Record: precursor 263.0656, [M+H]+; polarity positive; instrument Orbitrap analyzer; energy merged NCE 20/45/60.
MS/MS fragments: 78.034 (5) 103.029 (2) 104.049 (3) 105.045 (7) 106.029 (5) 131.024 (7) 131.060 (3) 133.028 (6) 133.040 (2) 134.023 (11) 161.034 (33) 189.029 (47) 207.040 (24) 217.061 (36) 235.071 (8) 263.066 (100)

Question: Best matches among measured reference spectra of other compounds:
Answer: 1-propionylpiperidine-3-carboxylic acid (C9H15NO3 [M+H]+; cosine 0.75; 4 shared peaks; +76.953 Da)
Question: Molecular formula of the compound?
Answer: C12H10N2O5
Question: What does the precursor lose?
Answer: CH2O2 (formic acid (or H2O + CO)) to 217.061
Question: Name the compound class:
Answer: Benzodiazines
Question: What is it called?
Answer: cinoxacin
Question: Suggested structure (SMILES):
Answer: CCn1nc(C(=O)O)c(=O)c2cc3c(cc21)OCO3
